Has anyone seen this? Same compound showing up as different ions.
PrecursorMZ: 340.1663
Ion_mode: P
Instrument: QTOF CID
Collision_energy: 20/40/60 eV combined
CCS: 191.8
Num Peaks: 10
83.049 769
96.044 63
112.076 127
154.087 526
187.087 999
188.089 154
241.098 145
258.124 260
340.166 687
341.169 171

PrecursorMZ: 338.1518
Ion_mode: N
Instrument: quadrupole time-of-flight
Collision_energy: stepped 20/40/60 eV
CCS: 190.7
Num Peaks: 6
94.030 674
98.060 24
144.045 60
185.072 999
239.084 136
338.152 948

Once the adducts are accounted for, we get 339.1590 from 340.1663 as [M+H]+; 339.1591 from 338.1518 as [M-H]-.
{"formula": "C19H21N3O3", "fragments": "from the [M+H]+ precursor, 258.124 C14H16N3O2+; 241.098 C14H13N2O2+; 187.087 C11H11N2O+; 154.087 C8H12NO2+; 83.049 C5H7O+", "smiles": "CC1CC1C(=O)NCCC(=O)Nc1cccc(Oc2ccncc2)c1"}
